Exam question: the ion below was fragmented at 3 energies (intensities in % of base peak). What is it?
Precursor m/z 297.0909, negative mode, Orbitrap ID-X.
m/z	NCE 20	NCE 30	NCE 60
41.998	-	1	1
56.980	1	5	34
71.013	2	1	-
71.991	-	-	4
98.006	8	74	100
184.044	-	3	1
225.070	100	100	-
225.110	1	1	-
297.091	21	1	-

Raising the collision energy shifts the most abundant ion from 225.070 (C10H13N2O2S-) to 98.006 (C4H4NS-).
- Which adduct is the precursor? [M-H]-
- What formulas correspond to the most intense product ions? 225.070 C10H13N2O2S-; 98.006 C4H4NS-
- What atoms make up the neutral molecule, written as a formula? C13H18N2O4S
- Putative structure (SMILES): Cc1nscc1C(=O)N(CCC(=O)O)CC1CCCO1
